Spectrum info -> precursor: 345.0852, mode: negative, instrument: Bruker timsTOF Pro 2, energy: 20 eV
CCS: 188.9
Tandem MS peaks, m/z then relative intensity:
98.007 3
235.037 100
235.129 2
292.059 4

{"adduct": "[M-H]-", "neutral_mass": "346.0922", "formula": "C16H18N4OS2", "groups": "nitrile, urea, benzene ring, thiazole", "smiles": "Cc1csc(Sc2ccc(NC(=O)N(C)CCC#N)c(C)c2)n1"}
